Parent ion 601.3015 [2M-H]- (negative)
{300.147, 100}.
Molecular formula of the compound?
C15H19N5O2
Assigned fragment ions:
300.147 C15H18N5O2-
Which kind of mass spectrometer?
Bruker timsTOF Pro 2
Collision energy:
20 eV
Collision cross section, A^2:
241.1
